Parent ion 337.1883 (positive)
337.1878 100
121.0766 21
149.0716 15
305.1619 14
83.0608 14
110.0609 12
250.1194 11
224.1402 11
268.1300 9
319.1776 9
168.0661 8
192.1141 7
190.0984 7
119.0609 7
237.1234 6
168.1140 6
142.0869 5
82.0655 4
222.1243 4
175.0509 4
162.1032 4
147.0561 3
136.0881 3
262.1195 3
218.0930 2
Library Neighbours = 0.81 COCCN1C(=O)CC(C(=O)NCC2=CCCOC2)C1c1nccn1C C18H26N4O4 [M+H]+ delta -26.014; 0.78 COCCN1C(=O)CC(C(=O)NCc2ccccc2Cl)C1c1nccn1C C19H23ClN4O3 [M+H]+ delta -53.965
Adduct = [M+H]+
Candidate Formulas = C17H20N8 (-0.2 ppm), C15H29ClN2O4 (-1.7 ppm), C14H29FN4S2 (-2.2 ppm), C16H24N4O4 (+3.8 ppm); 29 CHNOPSFCl formulas within 10 ppm
Formula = C16H24N4O4
Precursor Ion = C16H25N4O4+
Fragments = 319.1776 C16H23N4O3+; 305.1619 C15H21N4O3+; 250.1194 C12H16N3O3+; 224.1402 C11H18N3O2+; 149.0716 C8H9N2O+; 121.0766 C7H9N2+; 110.0609 C6H8NO+; 83.0608 C4H7N2+
Smiles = C(O)C1(NC(=O)C2CC(=O)N(CCOC)C2c2nccn2C)CC1
Instrument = Bruker timsTOF Pro 2
Collision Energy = stepped 20/40/60 eV
Ccs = 179.9
